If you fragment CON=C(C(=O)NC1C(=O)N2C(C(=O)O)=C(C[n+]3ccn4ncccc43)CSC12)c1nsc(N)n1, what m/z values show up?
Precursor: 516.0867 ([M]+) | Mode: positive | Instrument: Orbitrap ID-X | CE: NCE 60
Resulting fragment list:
53.0383 ... 4 / 73.9929 ... 29
80.0491 ... 10 / 85.0103 ... 9
97.0103 ... 20 / 112.0212 ... 18
120.0553 ... 100 / 124.0212 ... 9
125.9991 ... 8 / 127.0069 ... 12
139.0321 ... 16 / 140.0161 ... 14
141.9940 ... 47 / 157.0175 ... 18
167.0270 ... 8 / 175.0280 ... 5
